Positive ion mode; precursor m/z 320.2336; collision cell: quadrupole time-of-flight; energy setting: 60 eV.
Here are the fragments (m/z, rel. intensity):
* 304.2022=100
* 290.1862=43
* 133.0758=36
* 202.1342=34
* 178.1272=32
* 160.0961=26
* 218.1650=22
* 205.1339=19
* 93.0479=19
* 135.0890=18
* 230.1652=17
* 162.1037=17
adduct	[M+H]+
candidate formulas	C18H29N3O2 (+1.1 ppm), C15H30FN3O3 (-2.5 ppm), C15H33N3O2S (-9.5 ppm); 10 CHNOPSFCl formulas within 10 ppm
formula	C18H29N3O2
fragments	304.2022 C17H26N3O2+; 290.1862 C16H24N3O2+; 133.0758 C8H9N2+
rdbe	6
smiles	COCc1cc(N2CCC(C3CCOC3)C2)nc(C(C)(C)C)n1
